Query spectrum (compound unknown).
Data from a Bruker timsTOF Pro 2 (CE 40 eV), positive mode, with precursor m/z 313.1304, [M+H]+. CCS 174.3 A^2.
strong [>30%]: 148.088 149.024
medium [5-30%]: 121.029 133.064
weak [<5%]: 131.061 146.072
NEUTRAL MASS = 312.1222
PRECURSOR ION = C16H17N4O3+
FORMULA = C16H16N4O3
SMILES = Nc1ccc(C2CCCN2C(=O)c2ccc3c(c2)OCO3)nn1
